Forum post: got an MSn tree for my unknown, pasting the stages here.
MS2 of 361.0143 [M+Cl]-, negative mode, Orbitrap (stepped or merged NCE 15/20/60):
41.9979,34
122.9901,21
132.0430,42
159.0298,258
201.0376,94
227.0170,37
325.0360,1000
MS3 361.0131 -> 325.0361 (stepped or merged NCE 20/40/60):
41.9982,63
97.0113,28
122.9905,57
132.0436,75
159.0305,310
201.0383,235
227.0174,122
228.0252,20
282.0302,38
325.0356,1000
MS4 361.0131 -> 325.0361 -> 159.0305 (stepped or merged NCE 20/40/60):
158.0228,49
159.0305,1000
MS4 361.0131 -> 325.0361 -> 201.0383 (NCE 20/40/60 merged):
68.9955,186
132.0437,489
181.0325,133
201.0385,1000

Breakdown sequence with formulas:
C13H9ClF3N4OS- -(ClH)-> C13H8F3N4OS- -(C6H5F3S)-> C7H3N4O-
C13H9ClF3N4OS- -(ClH)-> C13H8F3N4OS- -(C6H4OS)-> C7H4F3N4-
{"formula": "C13H9F3N4OS", "smiles": "O=C(Cc1cccs1)Nc1cnc2cc(C(F)(F)F)nn2c1"}
